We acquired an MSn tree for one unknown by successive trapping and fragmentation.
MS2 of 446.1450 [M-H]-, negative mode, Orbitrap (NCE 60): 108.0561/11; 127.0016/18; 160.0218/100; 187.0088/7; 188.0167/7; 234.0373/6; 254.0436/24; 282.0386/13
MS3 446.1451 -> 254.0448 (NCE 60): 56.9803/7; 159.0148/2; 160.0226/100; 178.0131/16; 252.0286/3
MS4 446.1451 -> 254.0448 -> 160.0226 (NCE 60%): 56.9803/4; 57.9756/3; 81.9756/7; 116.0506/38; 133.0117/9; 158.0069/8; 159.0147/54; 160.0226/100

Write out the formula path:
C24H21FN5OS- -(C9H12N4O)-> C15H9FNS- -(C6H3F)-> C9H6NS-
{"formula": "C24H22FN5OS", "smiles": "O=C(Cc1c(Sc2cccc(F)c2)[nH]c2ccccc12)N1CCN(c2ncccn2)CC1", "name": "2-{2-[(3-FLUOROPHENYL)SULFANYL]-1H-INDOL-3-YL}-1-[4-(PYRIMIDIN-2-YL)PIPERAZIN-1-YL]ETHAN-1-ONE"}
